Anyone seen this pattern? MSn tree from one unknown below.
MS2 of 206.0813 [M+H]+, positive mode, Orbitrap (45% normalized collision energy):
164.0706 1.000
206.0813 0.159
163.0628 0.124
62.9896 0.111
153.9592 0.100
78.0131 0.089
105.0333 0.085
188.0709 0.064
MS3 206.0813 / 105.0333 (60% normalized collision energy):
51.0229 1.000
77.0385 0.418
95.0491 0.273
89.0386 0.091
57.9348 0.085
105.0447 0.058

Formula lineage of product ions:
C11H12NO3+, minus C4H7NO2 gives C7H5O+
What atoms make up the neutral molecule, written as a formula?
C11H11NO3
Can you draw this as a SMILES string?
CN1C(=O)CCc2ccc(C(=O)O)cc21
